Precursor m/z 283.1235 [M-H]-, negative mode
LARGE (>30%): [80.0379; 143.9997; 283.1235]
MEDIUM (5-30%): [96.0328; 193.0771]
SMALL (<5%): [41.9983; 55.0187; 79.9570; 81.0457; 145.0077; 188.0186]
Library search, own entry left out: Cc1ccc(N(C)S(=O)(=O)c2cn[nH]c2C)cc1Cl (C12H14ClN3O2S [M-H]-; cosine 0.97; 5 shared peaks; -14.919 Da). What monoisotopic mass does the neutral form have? 284.1307. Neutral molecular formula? C12H20N4O2S. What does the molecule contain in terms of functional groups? primary amine; sulfonamide; pyrrolidine; pyrazole. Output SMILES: Cc1[nH]ncc1S(=O)(=O)N1CC2CCCC(N)C2C1. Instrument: Orbitrap ID-X, MSn scans merged into one pseudo-MS2. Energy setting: merged NCE 20/40/45/60.
